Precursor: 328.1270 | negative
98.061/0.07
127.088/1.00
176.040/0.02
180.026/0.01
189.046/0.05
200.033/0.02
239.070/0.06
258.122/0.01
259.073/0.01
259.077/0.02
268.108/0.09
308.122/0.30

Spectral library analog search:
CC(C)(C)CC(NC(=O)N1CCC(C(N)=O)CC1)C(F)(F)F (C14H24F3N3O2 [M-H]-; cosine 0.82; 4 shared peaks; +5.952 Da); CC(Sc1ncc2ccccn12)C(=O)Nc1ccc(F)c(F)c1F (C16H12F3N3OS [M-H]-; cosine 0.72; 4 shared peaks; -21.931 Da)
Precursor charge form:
[M-H]-
Which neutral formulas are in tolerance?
C15H18F3N3O2 (-2.5 ppm), C16H22F2NO2P (-4.1 ppm), C17H22ClF2NO (-4.6 ppm), C12H28ClN3OS2 (-5.9 ppm), C9H23N5O6S (-8.0 ppm); 49 CHNOPSFCl formulas within 10 ppm
Identify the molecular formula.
C15H18F3N3O2
Write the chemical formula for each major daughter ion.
308.122 C15H16F2N3O2-; 268.108 C15H14N3O2-; 189.046 C10H6FN2O-; 127.088 C6H11N2O-; 98.061 C5H8NO-
Structural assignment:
CCNC(=O)C1CN(C(=O)NC(c2ccccc2)C(F)(F)F)C1
Instrument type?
Bruker timsTOF Pro 2
Which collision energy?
20 eV
CCS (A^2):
172.9
